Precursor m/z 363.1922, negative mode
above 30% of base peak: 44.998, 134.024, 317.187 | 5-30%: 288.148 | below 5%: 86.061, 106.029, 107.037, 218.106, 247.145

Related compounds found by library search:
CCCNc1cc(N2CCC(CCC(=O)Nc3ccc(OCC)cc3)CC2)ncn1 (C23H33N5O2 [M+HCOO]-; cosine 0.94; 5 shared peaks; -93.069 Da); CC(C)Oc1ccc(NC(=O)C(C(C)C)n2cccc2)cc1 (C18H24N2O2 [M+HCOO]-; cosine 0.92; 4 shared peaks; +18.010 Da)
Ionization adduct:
[M+HCOO]-
Formula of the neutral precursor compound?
C18H26N2O3
Which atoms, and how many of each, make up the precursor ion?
C19H27N2O5-
Peak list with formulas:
317.187 C18H25N2O3-; 288.148 C16H20N2O3-; 218.106 C12H14N2O2-; 134.024 C7H4NO2-; 107.037 C6H5NO-
Name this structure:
1-butanoyl-N-(4-ethoxyphenyl)piperidine-4-carboxamide
Which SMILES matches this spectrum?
CCCC(=O)N1CCC(C(=O)Nc2ccc(OCC)cc2)CC1
Instrument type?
Orbitrap ID-X
CE:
stepped or merged NCE 15/20/60
